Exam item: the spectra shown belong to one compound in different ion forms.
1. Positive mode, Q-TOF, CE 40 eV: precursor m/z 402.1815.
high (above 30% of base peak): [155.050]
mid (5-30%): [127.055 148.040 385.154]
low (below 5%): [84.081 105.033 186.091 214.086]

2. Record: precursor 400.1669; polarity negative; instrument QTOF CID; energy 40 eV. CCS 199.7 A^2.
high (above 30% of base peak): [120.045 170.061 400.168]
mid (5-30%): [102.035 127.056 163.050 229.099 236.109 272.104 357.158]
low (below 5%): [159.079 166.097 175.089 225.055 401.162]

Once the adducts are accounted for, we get 401.1742 from 402.1815 as [M+H]+; 401.1742 from 400.1669 as [M-H]-.
Formula	C24H23N3O3
Fragments	from the [M+H]+ precursor, 385.154 C24H21N2O3+, 155.050 C11H7O+, 148.040 C8H6NO2+, 127.055 C10H7+
Smiles	N1(C(=O)c2ccc(C(N)=O)cc2)CCCC(NC(=O)c2ccc3ccccc3c2)C1
